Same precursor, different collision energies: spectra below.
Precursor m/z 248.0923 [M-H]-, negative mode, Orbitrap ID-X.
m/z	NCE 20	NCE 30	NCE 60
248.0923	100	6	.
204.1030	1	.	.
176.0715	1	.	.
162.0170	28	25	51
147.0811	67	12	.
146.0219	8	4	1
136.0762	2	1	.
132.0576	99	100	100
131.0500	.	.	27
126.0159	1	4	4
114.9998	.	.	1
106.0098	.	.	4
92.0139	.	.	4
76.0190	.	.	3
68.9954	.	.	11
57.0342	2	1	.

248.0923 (C13H14NO4-) is most intense at low collision energy but is overtaken by 132.0576 (C9H8O-) at high collision energy.
Based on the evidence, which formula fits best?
C13H15NO4
SMILES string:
COc1ccc(C2C(C(=O)O)CC(=O)N2C)cc1
